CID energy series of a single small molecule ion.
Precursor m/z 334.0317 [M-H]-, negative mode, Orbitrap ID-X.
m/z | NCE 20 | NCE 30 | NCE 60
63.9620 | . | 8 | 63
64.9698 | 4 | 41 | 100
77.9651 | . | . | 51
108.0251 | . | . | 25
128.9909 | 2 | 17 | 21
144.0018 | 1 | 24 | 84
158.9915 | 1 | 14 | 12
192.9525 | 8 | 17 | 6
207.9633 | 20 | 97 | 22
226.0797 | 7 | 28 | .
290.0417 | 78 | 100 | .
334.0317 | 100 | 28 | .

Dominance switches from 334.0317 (C13H14ClFNO4S-) to 64.9698 (HO2S-) across the collision energy range.
Q: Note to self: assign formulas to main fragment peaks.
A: 290.0417 C12H14ClFNO2S-, 128.9909 C6H3ClF-, 77.9651 NO2S-, 64.9698 HO2S-, 63.9620 O2S-
Q: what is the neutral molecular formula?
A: C13H15ClFNO4S
Q: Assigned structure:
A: c1cc(F)cc(S(=O)(=O)N2CCCC2CCC(=O)O)c1Cl
